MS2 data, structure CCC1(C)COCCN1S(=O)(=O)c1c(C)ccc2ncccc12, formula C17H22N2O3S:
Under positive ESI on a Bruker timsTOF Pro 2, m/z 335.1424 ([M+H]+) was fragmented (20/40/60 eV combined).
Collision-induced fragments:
strong (>30%): 142.0658 [C10H8N+] 143.0736 [C10H9N+] 158.0607 335.1430 [C17H23N2O3S+]
medium (5-30%): 129.0579 [C9H7N+] 130.0656 [C9H8N+] 156.0806 157.0852 185.1079 206.0274 [C10H8NO2S+] 208.0393 267.0788 [C12H15N2O3S+]
weak (<5%): 115.0548 128.1074 [C7H14NO+] 130.1233 [C7H16NO+] 249.0696 [C12H13N2O2S+]
Collision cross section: 174.9
